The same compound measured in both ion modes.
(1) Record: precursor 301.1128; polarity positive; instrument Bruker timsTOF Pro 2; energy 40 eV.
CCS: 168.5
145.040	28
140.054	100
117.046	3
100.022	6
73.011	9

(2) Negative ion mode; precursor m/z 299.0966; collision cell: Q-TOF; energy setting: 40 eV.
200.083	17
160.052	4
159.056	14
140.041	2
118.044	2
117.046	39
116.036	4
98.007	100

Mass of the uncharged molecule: 300.1055 from 301.1128 as [M+H]+; 300.1039 from 299.0966 as [M-H]-.
- what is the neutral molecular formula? C15H16N4OS
- For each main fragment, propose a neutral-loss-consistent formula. from the [M-H]- precursor, 200.083 C11H10N3O-; 160.052 C8H6N3O-; 117.046 C7H5N2-; 116.036 C7H4N2-; 98.007 C4H4NS-
- Structure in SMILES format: c1cc(C(=O)NC(C)(C)c2ncc(C)s2)c2[nH]ncc2c1
